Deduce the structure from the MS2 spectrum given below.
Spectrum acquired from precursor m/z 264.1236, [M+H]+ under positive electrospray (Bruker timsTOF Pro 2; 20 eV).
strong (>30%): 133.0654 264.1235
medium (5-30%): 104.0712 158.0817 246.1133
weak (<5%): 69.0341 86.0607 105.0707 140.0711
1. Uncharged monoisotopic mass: 263.1158
2. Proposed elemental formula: C14H17NO4
3. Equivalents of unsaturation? 7
4. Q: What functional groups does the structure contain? amide; alcohol; benzene ring
5. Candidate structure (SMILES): O=C(NC1COCC1O)C1CCc2ccccc2O1
